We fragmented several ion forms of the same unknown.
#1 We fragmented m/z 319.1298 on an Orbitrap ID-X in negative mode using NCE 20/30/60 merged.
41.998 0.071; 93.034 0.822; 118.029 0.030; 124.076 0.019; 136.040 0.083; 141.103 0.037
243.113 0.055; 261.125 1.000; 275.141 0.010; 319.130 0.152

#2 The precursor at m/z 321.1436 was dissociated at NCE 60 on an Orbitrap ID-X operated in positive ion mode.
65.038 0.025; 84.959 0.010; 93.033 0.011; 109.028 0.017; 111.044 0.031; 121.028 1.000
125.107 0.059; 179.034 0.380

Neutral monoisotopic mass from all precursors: 320.1371 from 319.1298 as [M-H]-, 320.1363 from 321.1436 as [M+H]+.
1. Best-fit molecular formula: C16H20N2O5
2. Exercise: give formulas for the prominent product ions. from the [M+H]+ precursor, 179.034 C9H7O4+, 125.107 C7H13N2+, 121.028 C7H5O2+
3. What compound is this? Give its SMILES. NC(=O)C1CCCC(NC(=O)c2ccc(OCC(=O)O)cc2)C1
